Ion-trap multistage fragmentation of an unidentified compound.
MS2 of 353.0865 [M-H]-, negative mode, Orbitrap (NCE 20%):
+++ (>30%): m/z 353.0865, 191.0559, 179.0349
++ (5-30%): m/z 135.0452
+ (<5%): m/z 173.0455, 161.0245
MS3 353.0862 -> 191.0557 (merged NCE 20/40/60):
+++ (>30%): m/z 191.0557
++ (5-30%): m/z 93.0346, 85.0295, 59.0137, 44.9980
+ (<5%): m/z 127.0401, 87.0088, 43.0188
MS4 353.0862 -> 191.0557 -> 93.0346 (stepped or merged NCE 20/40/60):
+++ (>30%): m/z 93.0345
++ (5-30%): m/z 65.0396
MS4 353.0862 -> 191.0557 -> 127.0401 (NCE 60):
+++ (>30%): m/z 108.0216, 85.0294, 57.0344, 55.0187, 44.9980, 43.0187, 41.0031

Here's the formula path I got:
C16H17O9- -(C9H6O3)-> C7H11O6- -(CH6O5)-> C6H5O-
C16H17O9- -(C9H6O3)-> C7H11O6- -(CH4O3)-> C6H7O3-
FORMULA: C16H18O9
CLASS: Organooxygen compounds / Alcohols and polyols
SMILES: O=C(C=Cc1ccc(O)c(O)c1)OC1CC(O)(C(=O)O)CC(O)C1O
REPORTED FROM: Malus pumila, Malus domestica, Hypericum perforatum and 419 more
